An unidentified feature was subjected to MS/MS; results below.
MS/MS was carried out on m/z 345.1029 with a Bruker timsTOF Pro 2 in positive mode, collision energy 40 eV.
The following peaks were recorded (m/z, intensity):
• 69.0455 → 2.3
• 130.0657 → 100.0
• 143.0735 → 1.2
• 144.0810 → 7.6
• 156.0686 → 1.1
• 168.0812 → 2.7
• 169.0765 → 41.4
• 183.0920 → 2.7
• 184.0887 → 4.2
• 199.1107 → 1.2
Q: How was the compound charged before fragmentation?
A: [M+H]+
Q: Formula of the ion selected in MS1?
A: C16H17N4O3S+
Q: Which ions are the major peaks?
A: 169.0765 C11H9N2+; 130.0657 C9H8N+
Q: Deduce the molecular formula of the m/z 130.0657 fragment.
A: C9H8N+
Q: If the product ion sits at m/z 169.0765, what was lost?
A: C5H8N2O3S
Q: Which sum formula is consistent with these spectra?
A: C16H16N4O3S
Q: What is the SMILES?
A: O=S(=O)(Cc1ccon1)N1CC(n2ccnc2)Cc2ccccc21
